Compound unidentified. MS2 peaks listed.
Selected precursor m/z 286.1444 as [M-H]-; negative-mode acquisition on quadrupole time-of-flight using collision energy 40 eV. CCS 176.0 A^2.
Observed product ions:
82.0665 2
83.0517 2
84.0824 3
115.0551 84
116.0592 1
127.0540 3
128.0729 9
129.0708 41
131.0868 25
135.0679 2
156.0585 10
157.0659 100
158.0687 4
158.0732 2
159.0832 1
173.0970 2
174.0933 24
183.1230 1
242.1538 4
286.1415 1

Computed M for [M-H]-: 286.1444 + 1.0073 = 287.1517
Candidates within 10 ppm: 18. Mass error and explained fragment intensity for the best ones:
C7H19F2N7O3 -0.2 ppm, 97%
C17H21NO3 -1.6 ppm, 97%
C8H23FN5O3P -2.0 ppm, 95%
C10H18FN7O2 +3.7 ppm, 98%
C13H17N7O +7.7 ppm, 94%
Equal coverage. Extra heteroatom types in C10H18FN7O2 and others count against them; C17H21NO3 stands (-1.6 ppm, RDBE 8).
Top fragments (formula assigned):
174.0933 C11H12NO-, loss of C6H8O2
157.0659 C11H9O-, loss of C6H11NO2
156.0585 C11H8O-, loss of C6H12NO2
131.0868 C10H11-, loss of C7H9NO3
129.0708 C10H9-, loss of C7H11NO3
128.0729 C6H10NO2-, loss of C11H10O
115.0551 C9H7-, loss of C8H13NO3
Matched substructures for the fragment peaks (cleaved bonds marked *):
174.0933 *NC(=O)C1CC1c1ccccc1C
157.0659 *C(=O)C1CC1c1ccccc1C
131.0868 *C1CC1c1ccccc1C
129.0708 *C1CC1c1ccccc1C
Identified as 2-cyclopropyl-2-{[2-(2-methylphenyl)cyclopropyl]formamido}propanoic acid (C17H21NO3); SMILES: Cc1ccccc1C1CC1C(=O)NC(C)(C(=O)O)C1CC1
